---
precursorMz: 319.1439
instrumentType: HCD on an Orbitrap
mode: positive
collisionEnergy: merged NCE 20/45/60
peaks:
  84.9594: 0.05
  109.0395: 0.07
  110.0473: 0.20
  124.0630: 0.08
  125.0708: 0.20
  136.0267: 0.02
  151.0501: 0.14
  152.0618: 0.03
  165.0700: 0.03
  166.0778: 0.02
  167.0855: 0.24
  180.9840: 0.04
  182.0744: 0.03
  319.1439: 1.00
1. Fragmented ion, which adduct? [M+H]+
2. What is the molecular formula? C20H18N2O2
3. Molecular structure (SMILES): c1cc(OC)ncc1NC(=O)C(c1ccccc1)c1ccccc1
